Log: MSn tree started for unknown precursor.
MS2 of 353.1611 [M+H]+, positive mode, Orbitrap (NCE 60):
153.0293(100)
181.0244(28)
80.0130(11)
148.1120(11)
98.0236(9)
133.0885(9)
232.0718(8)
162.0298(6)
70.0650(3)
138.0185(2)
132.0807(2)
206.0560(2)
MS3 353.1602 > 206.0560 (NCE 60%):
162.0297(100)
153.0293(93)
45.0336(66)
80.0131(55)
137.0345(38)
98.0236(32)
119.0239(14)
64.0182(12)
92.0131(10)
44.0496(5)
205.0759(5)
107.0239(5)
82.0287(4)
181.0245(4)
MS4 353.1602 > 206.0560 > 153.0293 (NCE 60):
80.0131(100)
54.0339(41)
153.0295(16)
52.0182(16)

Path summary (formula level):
C19H21N4O3+ -(C10H13N)-> C9H8N3O3+ -(C3H3N)-> C6H5N2O3+
Question: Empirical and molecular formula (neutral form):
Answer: C19H20N4O3
Question: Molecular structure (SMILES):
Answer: Cc1cccc(N2CCN(C(=O)c3ccc4oc(=O)[nH]c4n3)CC2)c1C
Question: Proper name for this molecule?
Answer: 5-[4-(2,3-dimethylphenyl)piperazine-1-carbonyl]-2H,3H-[1,3]oxazolo[4,5-b]pyridin-2-one
